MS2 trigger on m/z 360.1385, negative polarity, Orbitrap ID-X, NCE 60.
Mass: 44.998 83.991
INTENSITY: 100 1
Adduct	[M+HCOO]-
Formula	C17H21N3OS
Smiles	CC1(C)CCC(NC(=O)NCc2nccs2)c2ccccc21
